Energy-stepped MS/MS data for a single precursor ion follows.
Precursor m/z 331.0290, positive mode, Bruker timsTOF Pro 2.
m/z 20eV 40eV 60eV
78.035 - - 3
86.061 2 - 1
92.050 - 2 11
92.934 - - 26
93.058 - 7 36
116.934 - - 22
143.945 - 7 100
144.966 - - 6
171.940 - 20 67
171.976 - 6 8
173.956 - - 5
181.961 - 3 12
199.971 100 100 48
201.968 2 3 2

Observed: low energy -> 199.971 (C7H7BrNO+) base peak; high energy -> 143.945 (C4H3BrN+) base peak.
Which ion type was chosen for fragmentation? [M+H]+
Annotate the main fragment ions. 199.971 C7H7BrNO+, 181.961 C7H5BrN+, 171.940 C5H3BrNO+, 143.945 C4H3BrN+, 93.058 C6H7N+, 92.050 C6H6N+
Which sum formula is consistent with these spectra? C12H15BrN2O4
Deduced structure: CCn1cc(Br)cc1C(=O)N1CCOCC1C(=O)O
